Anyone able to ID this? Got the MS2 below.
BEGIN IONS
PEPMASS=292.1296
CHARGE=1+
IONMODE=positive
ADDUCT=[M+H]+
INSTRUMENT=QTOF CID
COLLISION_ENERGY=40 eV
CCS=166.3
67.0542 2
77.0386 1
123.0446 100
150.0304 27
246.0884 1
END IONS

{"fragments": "150.0304 C6H4N3O2+, 123.0446 C7H7O2+", "formula": "C14H17N3O4", "name": "ethyl 3-(3,5-dimethylfuran-2-amido)-1-methyl-1H-pyrazole-4-carboxylate", "smiles": "CCOC(=O)c1cn(C)nc1NC(=O)c1oc(C)cc1C"}
